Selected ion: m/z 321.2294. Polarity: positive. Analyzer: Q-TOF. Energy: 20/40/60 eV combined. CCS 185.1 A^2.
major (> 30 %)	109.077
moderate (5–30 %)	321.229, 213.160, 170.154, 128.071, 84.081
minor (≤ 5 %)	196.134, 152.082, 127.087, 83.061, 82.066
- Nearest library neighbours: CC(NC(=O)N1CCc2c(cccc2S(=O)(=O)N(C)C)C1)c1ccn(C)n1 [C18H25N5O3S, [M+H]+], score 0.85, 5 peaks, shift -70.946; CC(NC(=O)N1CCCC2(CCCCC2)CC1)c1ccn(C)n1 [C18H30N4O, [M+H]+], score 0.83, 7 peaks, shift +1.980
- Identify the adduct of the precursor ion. [M+H]+
- Mass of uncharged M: 320.2212
- Deduce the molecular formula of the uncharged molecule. C17H28N4O2
- Can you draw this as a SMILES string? CC(NC(=O)N1CCC(OC2CCCC2)CC1)c1ccn(C)n1
